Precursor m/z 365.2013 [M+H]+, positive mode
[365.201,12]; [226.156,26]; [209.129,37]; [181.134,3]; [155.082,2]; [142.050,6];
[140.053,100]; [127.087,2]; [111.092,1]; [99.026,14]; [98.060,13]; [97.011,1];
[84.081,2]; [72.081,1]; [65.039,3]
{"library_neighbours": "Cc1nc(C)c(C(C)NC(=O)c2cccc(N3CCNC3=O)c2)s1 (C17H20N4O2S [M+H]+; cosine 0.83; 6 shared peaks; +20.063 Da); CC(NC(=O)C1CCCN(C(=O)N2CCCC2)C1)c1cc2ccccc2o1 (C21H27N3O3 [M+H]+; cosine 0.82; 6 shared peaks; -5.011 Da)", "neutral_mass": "364.1933", "formula": "C18H28N4O2S", "precursor_ion": "C18H29N4O2S+", "rdbe": "7", "smiles": "Cc1nc(C)c(C(C)NC(=O)C2CCCN(C(=O)N3CCCC3)C2)s1", "instrument": "Bruker timsTOF Pro 2", "collision_energy": "20/40/60 eV combined", "ccs": "195.6"}
